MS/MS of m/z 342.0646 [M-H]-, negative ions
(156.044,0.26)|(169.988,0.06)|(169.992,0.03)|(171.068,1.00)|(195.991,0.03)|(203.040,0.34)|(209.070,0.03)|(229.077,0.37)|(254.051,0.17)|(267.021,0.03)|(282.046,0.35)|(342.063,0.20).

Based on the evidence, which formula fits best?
C13H12F3N5OS
Major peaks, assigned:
282.046 C13H8N5OS-; 203.040 C9H7N4S-; 171.068 C9H7N4-
Q: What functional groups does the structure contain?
amide; thioether; benzene ring; imidazole; trifluoromethyl
Identify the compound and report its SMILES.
Cn1c2ccccc2n2c(SCC(=O)NCC(F)(F)F)nnc12
MS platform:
Bruker timsTOF Pro 2
CE:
20 eV
CCS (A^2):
170.7
